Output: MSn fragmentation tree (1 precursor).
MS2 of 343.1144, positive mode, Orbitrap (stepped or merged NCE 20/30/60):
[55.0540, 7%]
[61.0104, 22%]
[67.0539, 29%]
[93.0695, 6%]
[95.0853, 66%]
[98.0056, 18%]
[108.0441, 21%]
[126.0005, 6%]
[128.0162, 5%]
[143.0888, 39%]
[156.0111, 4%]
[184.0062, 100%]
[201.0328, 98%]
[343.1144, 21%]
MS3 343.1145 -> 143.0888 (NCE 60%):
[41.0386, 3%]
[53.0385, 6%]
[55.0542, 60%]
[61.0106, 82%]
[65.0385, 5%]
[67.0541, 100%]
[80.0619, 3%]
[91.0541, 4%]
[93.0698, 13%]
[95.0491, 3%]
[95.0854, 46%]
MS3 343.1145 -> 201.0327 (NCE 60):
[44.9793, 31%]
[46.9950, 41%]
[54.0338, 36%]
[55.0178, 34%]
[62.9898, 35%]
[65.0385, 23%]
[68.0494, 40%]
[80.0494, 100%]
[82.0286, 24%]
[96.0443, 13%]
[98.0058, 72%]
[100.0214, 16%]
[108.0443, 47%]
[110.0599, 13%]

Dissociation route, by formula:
C15H23N2O3S2+ -(C7H8N2O3S)-> C8H15S+
C15H23N2O3S2+ -(C8H14S)-> C7H9N2O3S+
1. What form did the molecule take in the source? [M+H]+
2. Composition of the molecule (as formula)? C15H22N2O3S2
3. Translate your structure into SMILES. CSCC1CCC(NC(=O)c2ncccc2S(C)(=O)=O)CC1
